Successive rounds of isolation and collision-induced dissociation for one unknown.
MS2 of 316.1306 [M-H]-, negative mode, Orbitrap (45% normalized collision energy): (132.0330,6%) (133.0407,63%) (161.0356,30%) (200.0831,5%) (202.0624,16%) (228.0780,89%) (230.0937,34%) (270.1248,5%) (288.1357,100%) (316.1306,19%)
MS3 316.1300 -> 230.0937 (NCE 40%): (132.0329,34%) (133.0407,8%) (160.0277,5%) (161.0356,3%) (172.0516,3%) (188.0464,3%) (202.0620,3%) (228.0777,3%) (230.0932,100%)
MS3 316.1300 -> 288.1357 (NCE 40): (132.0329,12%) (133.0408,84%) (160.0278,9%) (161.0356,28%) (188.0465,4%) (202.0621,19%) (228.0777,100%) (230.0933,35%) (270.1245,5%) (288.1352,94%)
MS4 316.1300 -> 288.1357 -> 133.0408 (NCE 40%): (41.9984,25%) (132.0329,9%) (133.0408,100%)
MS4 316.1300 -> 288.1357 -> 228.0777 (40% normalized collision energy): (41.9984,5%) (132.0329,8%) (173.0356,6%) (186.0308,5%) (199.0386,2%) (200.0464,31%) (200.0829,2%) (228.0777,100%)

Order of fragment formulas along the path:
C16H18N3O4- -(C4H6O2)-> C12H12N3O2-
C16H18N3O4- -(CO)-> C15H18N3O3- -(C8H13NO2)-> C7H5N2O-
C16H18N3O4- -(CO)-> C15H18N3O3- -(C3H8O)-> C12H10N3O2-
{"formula": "C16H19N3O4", "smiles": "CC(C)(O)C1CCCN1C(=O)c1ccc2[nH]c(=O)c(=O)[nH]c2c1"}
